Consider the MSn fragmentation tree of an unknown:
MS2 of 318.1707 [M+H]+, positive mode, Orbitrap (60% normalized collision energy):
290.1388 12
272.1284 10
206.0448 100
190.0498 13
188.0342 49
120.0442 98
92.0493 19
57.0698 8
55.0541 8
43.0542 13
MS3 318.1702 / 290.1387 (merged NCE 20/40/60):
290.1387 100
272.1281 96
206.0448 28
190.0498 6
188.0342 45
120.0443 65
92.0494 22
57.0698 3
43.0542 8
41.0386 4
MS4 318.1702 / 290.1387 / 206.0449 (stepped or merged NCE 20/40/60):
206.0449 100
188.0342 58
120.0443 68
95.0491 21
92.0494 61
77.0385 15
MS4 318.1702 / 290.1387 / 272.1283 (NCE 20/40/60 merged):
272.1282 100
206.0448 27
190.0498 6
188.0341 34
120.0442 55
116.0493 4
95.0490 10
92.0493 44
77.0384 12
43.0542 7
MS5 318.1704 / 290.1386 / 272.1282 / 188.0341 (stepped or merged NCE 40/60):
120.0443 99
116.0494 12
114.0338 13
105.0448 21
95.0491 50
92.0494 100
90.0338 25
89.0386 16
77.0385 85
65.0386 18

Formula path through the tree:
C18H24NO4+, minus C2H4 gives C16H20NO4+, minus C6H12 gives C10H8NO4+
C18H24NO4+, minus C2H4 gives C16H20NO4+, minus H2O gives C16H18NO3+, minus C6H12 gives C10H6NO3+
- Which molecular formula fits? C18H23NO4
- Please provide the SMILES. c1(=O)c(C(=O)OCC)c(O)c2ccccc2n1CCCCCC
- Name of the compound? Ethyl 1-hexyl-4-hydroxy-2-oxo-1,2-dihydro-3-quinolinecarboxylate
